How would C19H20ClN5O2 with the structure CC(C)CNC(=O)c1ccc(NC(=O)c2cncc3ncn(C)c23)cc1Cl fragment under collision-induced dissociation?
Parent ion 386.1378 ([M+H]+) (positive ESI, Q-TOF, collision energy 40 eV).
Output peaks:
(131.0876 3%) (132.0560 13%)(C7H6N3+) (154.9883 2%) (160.0513 100%)(C8H6N3O+) (312.0625 3%)(C15H11ClN5O+) (313.0499 20%)(C15H10ClN4O2+)
Ion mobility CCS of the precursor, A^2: 194.3
